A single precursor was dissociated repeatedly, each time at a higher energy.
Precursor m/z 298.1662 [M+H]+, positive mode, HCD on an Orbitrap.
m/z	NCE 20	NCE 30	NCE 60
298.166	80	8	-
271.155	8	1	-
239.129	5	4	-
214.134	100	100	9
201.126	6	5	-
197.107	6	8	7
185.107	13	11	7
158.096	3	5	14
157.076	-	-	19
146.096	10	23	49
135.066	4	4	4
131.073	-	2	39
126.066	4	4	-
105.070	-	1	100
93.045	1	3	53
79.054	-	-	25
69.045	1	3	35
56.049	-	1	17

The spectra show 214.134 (C13H16N3+) as the strongest signal at low energy, with 105.070 (C8H9+) taking its place at high energy.
Peak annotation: 214.134 C13H16N3+; 185.107 C12H13N2+; 105.070 C8H9+; 93.045 C5H5N2+; 69.045 C3H5N2+. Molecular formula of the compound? C16H19N5O. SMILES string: Cc1ccc(C)c(-n2ncc(NCc3noc(C)n3)c2C)c1.
